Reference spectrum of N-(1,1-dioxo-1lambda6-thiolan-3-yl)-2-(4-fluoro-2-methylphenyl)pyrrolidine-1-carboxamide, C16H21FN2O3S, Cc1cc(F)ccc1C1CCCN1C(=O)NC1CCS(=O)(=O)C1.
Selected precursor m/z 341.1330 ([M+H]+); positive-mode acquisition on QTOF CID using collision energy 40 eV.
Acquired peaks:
strong (>30%): 163.093 [C11H12F+]
medium (5-30%): 109.046 [C7H6F+] 123.061 [C8H8F+] 135.062 [C9H8F+] 136.047 137.041 148.069 [C10H9F+] 206.099 [C12H13FNO+]
Ion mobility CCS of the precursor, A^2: 177.5
